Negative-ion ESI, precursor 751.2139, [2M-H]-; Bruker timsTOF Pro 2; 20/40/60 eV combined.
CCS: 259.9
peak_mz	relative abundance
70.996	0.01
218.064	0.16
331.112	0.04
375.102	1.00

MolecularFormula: C18H20N2O5S. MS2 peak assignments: 375.102 C18H19N2O5S-. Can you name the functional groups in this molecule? carboxylic acid; amide; benzene ring; morpholine; thiazole. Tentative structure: CCOc1ccc(-c2nc(C)c(C(=O)N3CCOC(C(=O)O)C3)s2)cc1.
